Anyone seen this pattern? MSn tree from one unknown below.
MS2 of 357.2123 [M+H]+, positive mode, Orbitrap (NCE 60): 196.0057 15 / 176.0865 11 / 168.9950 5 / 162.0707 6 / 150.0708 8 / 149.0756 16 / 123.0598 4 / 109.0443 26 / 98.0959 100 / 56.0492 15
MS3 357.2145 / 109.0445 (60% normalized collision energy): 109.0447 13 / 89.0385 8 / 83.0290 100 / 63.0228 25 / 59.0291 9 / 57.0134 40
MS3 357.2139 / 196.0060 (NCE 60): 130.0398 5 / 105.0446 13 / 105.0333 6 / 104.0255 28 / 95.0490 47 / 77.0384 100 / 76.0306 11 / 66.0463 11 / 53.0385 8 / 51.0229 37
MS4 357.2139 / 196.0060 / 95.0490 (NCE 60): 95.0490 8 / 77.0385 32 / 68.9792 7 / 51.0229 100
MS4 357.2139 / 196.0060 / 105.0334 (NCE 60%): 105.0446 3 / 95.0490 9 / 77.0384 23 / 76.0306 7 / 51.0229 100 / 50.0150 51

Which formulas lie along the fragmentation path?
C22H27F2N2+, minus C15H21FN2 gives C7H6F+
{"formula": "C22H26F2N2", "smiles": "Fc1ccc(C2CCCN(CCN3CCCC3)c3cc(F)ccc32)cc1"}
